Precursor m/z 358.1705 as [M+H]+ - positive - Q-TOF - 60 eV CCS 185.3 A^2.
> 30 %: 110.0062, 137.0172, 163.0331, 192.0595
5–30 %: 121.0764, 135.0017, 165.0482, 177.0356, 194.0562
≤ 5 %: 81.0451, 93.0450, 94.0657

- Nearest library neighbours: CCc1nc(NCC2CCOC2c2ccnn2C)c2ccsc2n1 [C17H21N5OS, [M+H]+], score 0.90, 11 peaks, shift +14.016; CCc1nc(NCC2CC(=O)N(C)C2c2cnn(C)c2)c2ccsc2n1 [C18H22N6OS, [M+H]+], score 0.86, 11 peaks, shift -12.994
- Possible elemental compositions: C18H23N5OS (+2.5 ppm), C14H29ClFN3O2S (-5.8 ppm), C17H27NO5S (+6.2 ppm), C15H33ClNO2PS (-7.3 ppm), C19H24N3O2P (+7.3 ppm); 51 CHNOPSFCl formulas within 10 ppm
- Top-ranked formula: C18H23N5OS
- Proposed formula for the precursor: C18H24N5OS+
- What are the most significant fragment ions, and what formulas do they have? 192.0595 C9H10N3S+; 163.0331 C8H7N2S+; 137.0172 C6H5N2S+
- Hydrogen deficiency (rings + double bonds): 10
- Key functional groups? thiophene, pyrazole, pyrimidine
- Report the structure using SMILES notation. CCc1nc(NCC2CCOC2c2ccnn2CC)c2ccsc2n1
- Identify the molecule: 2-ethyl-N-{[(2R,3S)-2-(1-ethyl-1H-pyrazol-5-yl)oxolan-3-yl]methyl}thieno[2,3-d]pyrimidin-4-amine
